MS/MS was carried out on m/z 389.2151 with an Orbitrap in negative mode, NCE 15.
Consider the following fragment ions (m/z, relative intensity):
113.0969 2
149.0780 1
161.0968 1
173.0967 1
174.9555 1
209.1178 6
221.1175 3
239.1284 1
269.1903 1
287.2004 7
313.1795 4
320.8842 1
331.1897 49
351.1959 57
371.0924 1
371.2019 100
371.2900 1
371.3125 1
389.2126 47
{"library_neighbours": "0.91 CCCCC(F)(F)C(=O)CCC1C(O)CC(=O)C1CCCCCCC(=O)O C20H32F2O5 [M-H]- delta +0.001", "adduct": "[M-H]-", "formula": "C20H32F2O5", "fragments": "313.1795 C20H25O3-; 221.1175 C13H17O3-; 209.1178 C12H17O3-", "class": "Lipids and lipid-like molecules > Fatty Acyls > Eicosanoids", "smiles": "CCCCC(F)(F)C1(O)CCC2C(CC(=O)C2CCCCCCC(=O)O)O1", "name": "Lubiprostone"}
